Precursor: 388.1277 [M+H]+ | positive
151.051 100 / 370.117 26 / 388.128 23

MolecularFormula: C20H16F3N3O2
What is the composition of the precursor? C20H17F3N3O2+
Major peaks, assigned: 370.117 C20H15F3N3O+; 151.051 C7H7N2O2+
How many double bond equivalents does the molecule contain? 13
What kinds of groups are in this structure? amide; benzene ring; trifluoromethyl
Substance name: 5,6-dimethyl-3-oxo-N-[2-(trifluoromethyl)-[1,1'-biphenyl]-4-yl]-2,3-dihydropyridazine-4-carboxamide
Resolved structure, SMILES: Cc1n[nH]c(=O)c(C(=O)Nc2ccc(-c3ccccc3)c(C(F)(F)F)c2)c1C
Which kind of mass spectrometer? Bruker timsTOF Pro 2
Collision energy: 20 eV
Collision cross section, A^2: 193.1
